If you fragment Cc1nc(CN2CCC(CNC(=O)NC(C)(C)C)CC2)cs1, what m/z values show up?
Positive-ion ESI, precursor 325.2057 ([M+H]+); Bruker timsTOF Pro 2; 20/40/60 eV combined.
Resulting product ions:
High, 30-100%: 112.0219 [C5H6NS+], 252.1173 [C12H18N3OS+]. Mid, 5-30%: 70.9950, 209.1114 [C11H17N2S+], 254.1145, 325.2061 [C16H29N4OS+]. Low, 0-5%: 96.0808 [C6H10N+].
Ion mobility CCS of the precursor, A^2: 178.5
